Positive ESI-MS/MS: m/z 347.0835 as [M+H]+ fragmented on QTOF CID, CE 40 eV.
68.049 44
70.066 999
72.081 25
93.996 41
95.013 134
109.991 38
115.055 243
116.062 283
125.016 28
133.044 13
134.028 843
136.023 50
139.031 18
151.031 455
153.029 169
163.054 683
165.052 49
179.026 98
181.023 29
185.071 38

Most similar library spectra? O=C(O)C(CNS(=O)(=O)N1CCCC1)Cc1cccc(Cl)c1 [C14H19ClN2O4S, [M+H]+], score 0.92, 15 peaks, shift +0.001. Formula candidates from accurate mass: C14H19ClN2O4S (+2.4 ppm), C18H13F3N2S (+3.1 ppm), C10H17F3N4O2S2 (+5.0 ppm), C15H9F3N6O (-8.0 ppm); 118 CHNOPSFCl formulas within 10 ppm. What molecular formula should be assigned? C14H19ClN2O4S. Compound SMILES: c1(Cl)ccc(CC(CNS(=O)(=O)N2CCCC2)C(=O)O)cc1.
